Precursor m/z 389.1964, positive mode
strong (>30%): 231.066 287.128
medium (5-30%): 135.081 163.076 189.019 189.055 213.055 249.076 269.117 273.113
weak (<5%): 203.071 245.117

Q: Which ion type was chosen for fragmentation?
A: [M+H]+
Q: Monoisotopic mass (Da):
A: 388.1886
Q: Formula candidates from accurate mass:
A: C22H28O6 (+1.4 ppm), C20H30F2O3S (+1.9 ppm), C23H24N4O2 (-2.1 ppm), C17H35Cl2FN2S (+2.4 ppm); 45 CHNOPSFCl formulas within 5 ppm
Q: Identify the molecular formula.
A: C22H28O6
Q: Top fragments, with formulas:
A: 287.128 C17H19O4+; 273.113 C16H17O4+; 249.076 C13H13O5+; 231.066 C13H11O4+; 213.055 C13H9O3+
Q: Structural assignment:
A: CCCC(CC(=O)O)c1c2c(c(O)c3c1OC(C)C(C)C3=O)C=CC(C)(C)O2
Q: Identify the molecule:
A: Isoapetalic acid
Q: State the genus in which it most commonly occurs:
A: Calophyllum
Q: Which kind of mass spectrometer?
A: Orbitrap ID-X
Q: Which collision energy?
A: NCE 60%
